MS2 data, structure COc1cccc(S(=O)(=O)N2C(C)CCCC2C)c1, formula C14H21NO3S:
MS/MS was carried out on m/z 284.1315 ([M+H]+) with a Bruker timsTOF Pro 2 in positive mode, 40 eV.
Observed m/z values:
# M/Z	Abund
77.0386	0.45
79.0542	0.06
84.0806	0.11
92.0256	0.18
94.0417	0.02
97.1013	0.02
98.0965	0.70
107.0494	1.00
109.0642	0.06
112.1125	0.11
171.0110	0.07
